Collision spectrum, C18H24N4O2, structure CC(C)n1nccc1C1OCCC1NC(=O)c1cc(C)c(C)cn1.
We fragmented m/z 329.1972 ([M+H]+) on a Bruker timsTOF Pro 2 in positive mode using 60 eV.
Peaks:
77.0393 / 28 [C6H5+]; 79.0548 / 26; 80.0501 / 2 [C5H6N+]; 81.0454 / 13 [C4H5N2+]; 92.0500 / 7 [C6H6N+]; 95.0249 / 9 [C4H3N2O+]; 95.0611 / 2 [C5H7N2+]; 106.0658 / 100 [C7H8N+]; 109.0768 / 13 [C6H9N2+]; 119.0611 / 8 [C7H7N2+]; 124.0759 / 3 [C7H10NO+]; 133.0768 / 7 [C8H9N2+]; 137.0715 / 2 [C7H9N2O+]; 237.1137 / 2 [C14H13N4+]; 238.1223 / 7; 239.1285 / 5 [C14H15N4+]; 251.1303 / 16 [C15H15N4+]
